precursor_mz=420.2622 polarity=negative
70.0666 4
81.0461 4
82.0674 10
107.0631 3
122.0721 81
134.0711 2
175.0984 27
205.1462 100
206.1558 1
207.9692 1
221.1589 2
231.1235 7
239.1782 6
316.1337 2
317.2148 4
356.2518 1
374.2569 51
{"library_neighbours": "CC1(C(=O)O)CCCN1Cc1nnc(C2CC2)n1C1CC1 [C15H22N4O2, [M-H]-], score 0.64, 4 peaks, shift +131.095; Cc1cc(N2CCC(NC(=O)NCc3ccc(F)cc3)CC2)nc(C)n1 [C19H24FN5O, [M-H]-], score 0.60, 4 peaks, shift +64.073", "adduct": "[M+HCOO]-", "formula": "C20H33N5O2", "precursor_ion": "C21H34N5O4-", "fragments": "374.2569 C20H32N5O2-, 205.1462 C11H17N4-, 122.0721 C6H8N3-", "neutral_losses": "CH2O2 (formic acid from the adduct) to 374.2569", "smiles": "Cc1cc(N2CCC(NC(=O)NC3CC(C)(C)OC3(C)C)CC2)nc(C)n1", "instrument": "Bruker timsTOF Pro 2", "collision_energy": "40 eV", "ccs": "218.3"}
